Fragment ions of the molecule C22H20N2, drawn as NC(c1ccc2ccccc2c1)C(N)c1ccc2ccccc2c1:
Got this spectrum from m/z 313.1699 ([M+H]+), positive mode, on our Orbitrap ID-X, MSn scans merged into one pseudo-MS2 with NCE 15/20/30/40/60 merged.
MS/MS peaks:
> 30 %: m/z 141.070, 296.143
5–30 %: m/z 115.054, 129.070, 154.065, 168.081, 278.109, 279.117
